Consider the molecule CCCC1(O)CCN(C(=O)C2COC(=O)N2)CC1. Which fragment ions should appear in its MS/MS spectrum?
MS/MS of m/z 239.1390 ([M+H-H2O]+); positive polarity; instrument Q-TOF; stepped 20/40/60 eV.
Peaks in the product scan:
67.0542; 34%
77.0381; 4%
79.0543; 11%
81.0700; 16%
82.0645; 8%
86.0246; 4%
94.0642; 7%
95.0734; 7%
95.0860; 5%
96.0813; 10%
99.0548; 5%
109.1017; 100%
124.1125; 56%
126.1282; 17%
131.0450; 13%
138.1285; 11%
152.1077; 21%
211.1431; 5%
221.1288; 13%
239.1398; 30%
CCS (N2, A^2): 157.2
